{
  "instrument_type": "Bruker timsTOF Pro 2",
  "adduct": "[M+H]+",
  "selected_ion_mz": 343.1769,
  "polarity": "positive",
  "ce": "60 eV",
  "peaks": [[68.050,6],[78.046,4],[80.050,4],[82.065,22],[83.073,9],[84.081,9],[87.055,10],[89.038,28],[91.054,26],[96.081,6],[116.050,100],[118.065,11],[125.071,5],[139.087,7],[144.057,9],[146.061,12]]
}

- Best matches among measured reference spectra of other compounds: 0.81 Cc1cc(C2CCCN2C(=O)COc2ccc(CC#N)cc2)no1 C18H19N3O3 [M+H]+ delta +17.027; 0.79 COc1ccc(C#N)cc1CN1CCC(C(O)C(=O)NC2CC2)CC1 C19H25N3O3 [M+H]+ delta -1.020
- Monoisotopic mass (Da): 342.1692
- Molecular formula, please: C18H22N4O3
- Annotated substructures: amide; nitrile; urea; benzene ring; piperidine
- SMILES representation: N#CCc1ccc(OCC(=O)N2CCC(N3CCNC3=O)CC2)cc1
